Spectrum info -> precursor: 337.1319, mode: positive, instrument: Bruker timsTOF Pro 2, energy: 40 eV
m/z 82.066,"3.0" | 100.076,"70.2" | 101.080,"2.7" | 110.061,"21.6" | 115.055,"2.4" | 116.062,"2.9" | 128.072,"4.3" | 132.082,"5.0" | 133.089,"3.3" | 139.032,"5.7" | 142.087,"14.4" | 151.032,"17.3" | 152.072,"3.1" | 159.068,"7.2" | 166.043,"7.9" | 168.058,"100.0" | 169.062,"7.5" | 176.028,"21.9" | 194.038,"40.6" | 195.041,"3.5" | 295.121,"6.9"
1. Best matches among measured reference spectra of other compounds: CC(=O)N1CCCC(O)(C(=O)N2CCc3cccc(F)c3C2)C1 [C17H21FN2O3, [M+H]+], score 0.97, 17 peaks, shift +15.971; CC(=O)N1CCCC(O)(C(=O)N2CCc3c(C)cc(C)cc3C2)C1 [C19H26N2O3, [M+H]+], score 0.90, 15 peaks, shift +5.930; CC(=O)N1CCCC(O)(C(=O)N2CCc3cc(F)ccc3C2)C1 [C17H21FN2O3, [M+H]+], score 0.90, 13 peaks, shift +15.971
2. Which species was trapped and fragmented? [M+H]+
3. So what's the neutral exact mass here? 336.1241
4. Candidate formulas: C17H21ClN2O3 (+1.6 ppm), C9H19F3N4O6 (-3.1 ppm), C11H22ClN6O2P (+4.7 ppm), C15H25FO3S2 (+5.1 ppm), C14H21FO8 (+7.7 ppm); 66 CHNOPSFCl formulas within 10 ppm
5. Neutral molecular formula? C17H21ClN2O3
6. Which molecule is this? 1-[3-(6-chloro-1,2,3,4-tetrahydroisoquinoline-2-carbonyl)-3-hydroxypiperidin-1-yl]ethan-1-one
7. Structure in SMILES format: CC(=O)N1CCCC(O)(C(=O)N2CCc3cc(Cl)ccc3C2)C1
